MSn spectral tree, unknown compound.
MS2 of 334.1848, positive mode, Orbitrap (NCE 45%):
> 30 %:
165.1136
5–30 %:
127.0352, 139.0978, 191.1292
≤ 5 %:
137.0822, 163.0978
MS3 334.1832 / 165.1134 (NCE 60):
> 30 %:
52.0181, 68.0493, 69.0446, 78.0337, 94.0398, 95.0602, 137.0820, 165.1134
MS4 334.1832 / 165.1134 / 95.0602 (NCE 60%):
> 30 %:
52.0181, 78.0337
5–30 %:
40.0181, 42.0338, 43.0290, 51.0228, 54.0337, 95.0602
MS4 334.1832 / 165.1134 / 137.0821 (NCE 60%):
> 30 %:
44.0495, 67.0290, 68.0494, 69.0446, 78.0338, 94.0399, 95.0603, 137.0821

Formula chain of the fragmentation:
C17H22F2N5+, minus C9H9F2N gives C8H13N4+, minus C3H6N2 gives C5H7N2+
C17H22F2N5+, minus C9H9F2N gives C8H13N4+, minus C2H4 gives C6H9N4+
{"adduct": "[M+H]+", "formula": "C17H21F2N5", "smiles": "c1cc(F)c(F)cc1CN1CCN(c2nccc(NCC)n2)CC1"}
